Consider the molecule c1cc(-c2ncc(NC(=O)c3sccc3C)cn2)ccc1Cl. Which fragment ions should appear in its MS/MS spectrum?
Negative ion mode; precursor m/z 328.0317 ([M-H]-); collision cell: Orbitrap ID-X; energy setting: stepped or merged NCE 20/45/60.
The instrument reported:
ProductMz | Height
--- | ---
41.9981 | 3
70.9957 | 13
96.0037 | 3
97.0113 | 79
204.0330 | 3
230.0120 | 24
328.0307 | 100
